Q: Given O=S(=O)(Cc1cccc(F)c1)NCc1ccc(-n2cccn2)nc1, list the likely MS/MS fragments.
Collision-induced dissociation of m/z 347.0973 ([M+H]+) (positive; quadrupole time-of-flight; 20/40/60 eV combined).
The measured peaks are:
Strong, 30-100%: m/z 145.064 173.083 347.098 [C16H16FN4O2S+]
Medium, 5-30%: m/z 118.056 146.072 [C8H8N3+] 158.072
Weak, 0-5%: m/z 109.046 [C7H6F+] 119.061 221.050
